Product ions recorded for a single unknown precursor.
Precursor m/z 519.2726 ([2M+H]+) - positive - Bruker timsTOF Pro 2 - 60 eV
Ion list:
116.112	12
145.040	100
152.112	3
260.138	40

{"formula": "C14H17N3O2", "name": "2-methyl-1-{1H-pyrrolo[2,3-b]pyridine-2-carbonyl}piperidin-3-ol", "smiles": "c1ccnc2[nH]c(C(=O)N3CCCC(O)C3C)cc12"}
